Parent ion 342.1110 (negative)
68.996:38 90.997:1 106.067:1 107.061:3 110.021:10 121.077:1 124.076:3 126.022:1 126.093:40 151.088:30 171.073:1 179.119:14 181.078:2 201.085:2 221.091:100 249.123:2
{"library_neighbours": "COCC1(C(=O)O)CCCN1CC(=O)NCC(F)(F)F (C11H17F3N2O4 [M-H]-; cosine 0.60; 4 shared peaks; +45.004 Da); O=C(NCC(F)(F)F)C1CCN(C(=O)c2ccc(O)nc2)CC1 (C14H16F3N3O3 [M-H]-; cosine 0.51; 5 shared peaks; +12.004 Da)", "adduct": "[M-H]-", "candidate_formulas": "C12H20F3N3O3S (+1.5 ppm), C17H23ClFNOS (+2.9 ppm), C14H18F5NO3 (-7.0 ppm), C13H19FN5O3P (-7.8 ppm), C9H16F3N7O4 (-9.6 ppm); 67 CHNOPSFCl formulas within 10 ppm", "formula": "C12H20F3N3O3S", "smiles": "CNS(=O)(=O)N1CCC(C(=O)NC2(C(F)(F)F)CCC2)CC1", "instrument": "Bruker timsTOF Pro 2", "collision_energy": "60 eV", "ccs": "178.7"}
